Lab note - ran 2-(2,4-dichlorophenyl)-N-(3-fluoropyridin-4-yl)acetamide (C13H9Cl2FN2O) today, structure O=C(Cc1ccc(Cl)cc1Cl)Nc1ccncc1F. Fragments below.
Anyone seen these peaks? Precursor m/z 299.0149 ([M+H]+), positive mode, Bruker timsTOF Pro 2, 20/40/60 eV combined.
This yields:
Product m/z Abund
96.025      36
113.052     999
114.048     60
123.001     23
158.977     182
299.015     252
CCS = 165.7
